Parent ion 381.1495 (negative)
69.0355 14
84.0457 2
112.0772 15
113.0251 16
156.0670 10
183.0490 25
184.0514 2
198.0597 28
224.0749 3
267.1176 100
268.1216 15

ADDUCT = [M-H]-
FORMULA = C18H26N2O5S
FRAGMENTS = 267.1176 C13H19N2O2S-; 198.0597 C9H12NO2S-; 183.0490 C9H11O2S-
SMILES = CC(C)c1ccc(S(=O)(=O)N2CCN(C(=O)CCCC(=O)O)CC2)cc1
INSTRUMENT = Bruker timsTOF Pro 2
COLLISION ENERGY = 40 eV
CCS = 185.8
